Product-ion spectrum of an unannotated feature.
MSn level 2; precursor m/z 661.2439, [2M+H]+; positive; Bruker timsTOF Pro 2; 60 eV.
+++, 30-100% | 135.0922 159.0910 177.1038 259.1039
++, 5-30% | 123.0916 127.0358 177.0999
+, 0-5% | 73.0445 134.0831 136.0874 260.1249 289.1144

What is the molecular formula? C18H16F2N2O2
SMILES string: CN1C(=O)CCN(C(=O)Cc2cccc(F)c2F)c2ccccc21
